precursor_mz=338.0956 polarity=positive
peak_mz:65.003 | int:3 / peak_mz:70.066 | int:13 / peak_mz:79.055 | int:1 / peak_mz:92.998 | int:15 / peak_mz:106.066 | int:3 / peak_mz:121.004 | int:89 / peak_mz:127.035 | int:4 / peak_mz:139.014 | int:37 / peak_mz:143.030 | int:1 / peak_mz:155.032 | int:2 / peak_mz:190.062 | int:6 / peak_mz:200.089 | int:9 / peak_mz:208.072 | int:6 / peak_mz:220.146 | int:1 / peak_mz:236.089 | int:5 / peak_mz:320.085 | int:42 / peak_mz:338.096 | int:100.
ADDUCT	[M+H]+
NEUTRAL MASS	337.0874
FORMULA	C15H13F2N3O4
PRECURSOR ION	C15H14F2N3O4+
DIAGNOSTIC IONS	70.066 = pyrrolinium (proline/pyrrolidine immonium)
SMILES	O=C(O)c1cc(C(=O)N2CCC(Oc3cc(F)cc(F)c3)C2)n[nH]1
INSTRUMENT	Bruker timsTOF Pro 2
COLLISION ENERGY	20/40/60 eV combined
CCS	179.2
